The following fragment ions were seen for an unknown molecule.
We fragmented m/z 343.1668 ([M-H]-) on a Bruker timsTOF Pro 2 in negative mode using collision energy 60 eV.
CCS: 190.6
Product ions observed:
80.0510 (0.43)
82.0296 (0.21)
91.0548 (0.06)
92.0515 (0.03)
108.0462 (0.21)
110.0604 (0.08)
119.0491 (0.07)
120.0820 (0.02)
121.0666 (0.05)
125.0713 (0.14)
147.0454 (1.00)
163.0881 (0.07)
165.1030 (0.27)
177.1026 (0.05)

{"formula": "C19H24N2O4", "smiles": "Cc1ccc(CC(=O)N2C(C(=O)NC3CC3)CC3OCCC32)cc1O"}
